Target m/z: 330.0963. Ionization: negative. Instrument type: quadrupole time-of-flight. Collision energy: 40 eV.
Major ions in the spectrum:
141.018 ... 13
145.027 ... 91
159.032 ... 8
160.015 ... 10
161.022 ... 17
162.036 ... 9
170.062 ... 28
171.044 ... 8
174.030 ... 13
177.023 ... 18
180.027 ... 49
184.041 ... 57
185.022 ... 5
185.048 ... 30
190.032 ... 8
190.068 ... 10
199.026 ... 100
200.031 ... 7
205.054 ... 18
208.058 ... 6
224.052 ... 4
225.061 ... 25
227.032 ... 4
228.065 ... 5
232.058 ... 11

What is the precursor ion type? [M-H]-. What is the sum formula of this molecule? C15H16F3NO4. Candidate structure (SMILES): C=CCOc1ccc(C(F)(F)F)cc1C(=O)N(CC)CC(=O)O.
